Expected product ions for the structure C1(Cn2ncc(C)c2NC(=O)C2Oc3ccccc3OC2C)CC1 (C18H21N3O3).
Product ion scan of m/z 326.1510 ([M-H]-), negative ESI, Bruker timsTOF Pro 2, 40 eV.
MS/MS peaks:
strong (>30%): 93.0340 [C6H5O-] 108.0213 109.0290 [C6H5O2-] 121.0298 [C7H5O2-] 150.1036 [C8H12N3-]
medium (5-30%): 96.0560 [C4H6N3-] 149.0608 [C9H9O2-]
weak (<5%): 67.0182 [C4H3O-] 149.0247 [C8H5O3-] 174.1028 [C10H12N3-] 218.1289 [C12H16N3O-] 226.1337 [C14H16N3-] 242.1299 [C14H16N3O-]
CCS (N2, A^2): 179.8
